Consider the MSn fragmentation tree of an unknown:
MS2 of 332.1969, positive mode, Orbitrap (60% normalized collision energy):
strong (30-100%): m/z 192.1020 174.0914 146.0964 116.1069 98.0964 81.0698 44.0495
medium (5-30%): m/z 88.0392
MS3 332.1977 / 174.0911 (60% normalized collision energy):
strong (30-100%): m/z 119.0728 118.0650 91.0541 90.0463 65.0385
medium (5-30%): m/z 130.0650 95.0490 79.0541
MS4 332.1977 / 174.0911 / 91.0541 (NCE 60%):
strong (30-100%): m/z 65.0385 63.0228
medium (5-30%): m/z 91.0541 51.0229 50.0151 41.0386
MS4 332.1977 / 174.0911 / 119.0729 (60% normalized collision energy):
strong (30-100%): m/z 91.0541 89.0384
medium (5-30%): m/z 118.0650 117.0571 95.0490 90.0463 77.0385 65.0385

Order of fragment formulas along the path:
C18H26N3O3+, minus C7H14N2O2 gives C11H12NO+, minus C4H5NO gives C7H7+
C18H26N3O3+, minus C7H14N2O2 gives C11H12NO+, minus C3H3O gives C8H9N+
Question: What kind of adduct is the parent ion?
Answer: [M+H]+
Question: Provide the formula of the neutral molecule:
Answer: C18H25N3O3
Question: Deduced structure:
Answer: O=C(NCc1cccc(N2CCCC2=O)c1)N1CCCC(CO)C1
